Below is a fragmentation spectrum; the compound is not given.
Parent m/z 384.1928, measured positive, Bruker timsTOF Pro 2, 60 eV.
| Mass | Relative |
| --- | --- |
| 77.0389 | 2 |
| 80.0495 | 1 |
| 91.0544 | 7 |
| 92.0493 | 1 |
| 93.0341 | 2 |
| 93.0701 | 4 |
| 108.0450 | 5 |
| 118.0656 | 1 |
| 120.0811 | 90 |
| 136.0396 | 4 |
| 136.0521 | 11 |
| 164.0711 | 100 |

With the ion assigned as [M+H]+, the free molecule has mass 384.1928 - 1.0073 = 383.1855.
66 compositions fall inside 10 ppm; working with C21H25N3O4 (+2.7 ppm; RDBE 11).
The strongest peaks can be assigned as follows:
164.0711 C9H10NO2+, loss of C12H16N2O2
136.0521 C6H6N3O+, loss of C15H20O3
120.0811 C8H10N+, loss of C13H16N2O4
108.0450 C6H6NO+, loss of C15H20N2O3
91.0544 C7H7+, loss of C14H19N3O4
Matched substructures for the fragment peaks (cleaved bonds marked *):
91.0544 *c1ccc(C)cc1
Output: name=2-({[(2,3-dihydro-1,4-benzodioxin-6-yl)carbamoyl]methyl}(ethyl)amino)-N-(4-methylphenyl)acetamide; formula=C21H25N3O4; smiles=CCN(CC(=O)Nc1ccc(C)cc1)CC(=O)Nc1ccc2c(c1)OCCO2
